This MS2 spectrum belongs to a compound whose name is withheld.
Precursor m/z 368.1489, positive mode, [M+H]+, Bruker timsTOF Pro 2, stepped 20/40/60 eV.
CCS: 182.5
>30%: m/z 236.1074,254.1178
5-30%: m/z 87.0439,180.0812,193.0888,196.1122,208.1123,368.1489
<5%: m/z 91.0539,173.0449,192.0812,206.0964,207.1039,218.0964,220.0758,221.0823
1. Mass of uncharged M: 367.1420
2. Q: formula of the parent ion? C21H22NO5+
3. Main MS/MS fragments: 254.1178 C16H16NO2+; 236.1074 C16H14NO+; 208.1123 C15H14N+; 193.0888 C14H11N+; 87.0439 C4H7O2+
4. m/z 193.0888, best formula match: C14H11N+
5. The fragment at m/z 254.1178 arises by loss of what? C5H6O3
6. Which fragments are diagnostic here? 91.0539 = benzyl/tropylium
7. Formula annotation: C21H21NO5
8. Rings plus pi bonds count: 12
9. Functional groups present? ester; amide; benzene ring
10. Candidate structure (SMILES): O=C(OCC(=O)N1c2ccccc2CCc2ccccc21)C1COCCO1
